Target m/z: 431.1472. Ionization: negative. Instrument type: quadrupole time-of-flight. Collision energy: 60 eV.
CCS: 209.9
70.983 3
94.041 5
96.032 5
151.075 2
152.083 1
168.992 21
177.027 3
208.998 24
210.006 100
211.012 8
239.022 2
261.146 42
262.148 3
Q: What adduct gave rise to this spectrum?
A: [M-H]-
Q: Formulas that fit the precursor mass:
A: C14H21F5N6O4 (+0.1 ppm), C20H22F2N6OS (+0.2 ppm), C11H22F6N6O5 (-2.6 ppm), C27H28OS2 (-8.5 ppm); 209 CHNOPSFCl formulas within 10 ppm
Q: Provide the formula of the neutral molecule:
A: C20H22F2N6OS
Q: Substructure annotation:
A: amide; tertiary amine; benzene ring; piperazine; imidazole; thiazole; aryl fluoride
Q: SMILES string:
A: CC(C(=O)Nc1nc(-c2ccc(F)c(F)c2)cs1)N1CCN(c2nccn2C)CC1
